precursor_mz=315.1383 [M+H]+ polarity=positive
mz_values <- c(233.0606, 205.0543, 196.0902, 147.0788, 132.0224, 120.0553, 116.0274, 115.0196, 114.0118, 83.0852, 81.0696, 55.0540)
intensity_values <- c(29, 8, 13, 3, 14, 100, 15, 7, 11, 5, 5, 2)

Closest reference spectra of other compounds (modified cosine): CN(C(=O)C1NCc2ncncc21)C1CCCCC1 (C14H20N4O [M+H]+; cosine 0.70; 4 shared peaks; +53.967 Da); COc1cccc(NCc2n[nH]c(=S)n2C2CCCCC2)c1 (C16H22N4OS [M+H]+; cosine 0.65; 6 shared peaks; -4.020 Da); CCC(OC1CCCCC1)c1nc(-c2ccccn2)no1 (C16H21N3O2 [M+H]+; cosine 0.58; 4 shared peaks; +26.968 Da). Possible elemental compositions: C15H18N6S (-1.1 ppm), C16H24Cl2N2 (-2.0 ppm), C12H16F2N6O2 (+2.4 ppm); 23 CHNOPSFCl formulas within 5 ppm. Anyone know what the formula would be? C15H18N6S. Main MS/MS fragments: 233.0606 C9H9N6S+, 196.0902 C9H14N3S+, 120.0553 C6H6N3+, 116.0274 C3H6N3S+, 115.0196 C3H5N3S+, 114.0118 C3H4N3S+, 83.0852 C6H11+, 81.0696 C6H9+. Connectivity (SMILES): S=c1[nH]nc(Cn2nnc3ccccc32)n1C1CCCCC1. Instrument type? Orbitrap ID-X. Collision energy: NCE 30%.
